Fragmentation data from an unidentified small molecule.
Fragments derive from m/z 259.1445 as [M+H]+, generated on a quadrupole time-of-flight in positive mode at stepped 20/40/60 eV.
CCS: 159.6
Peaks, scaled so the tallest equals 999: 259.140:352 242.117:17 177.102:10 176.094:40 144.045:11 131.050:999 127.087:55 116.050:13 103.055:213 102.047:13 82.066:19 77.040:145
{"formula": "C15H18N2O2", "smiles": "CC1CN(Cc2coc3ccccc23)CC1C(N)=O"}
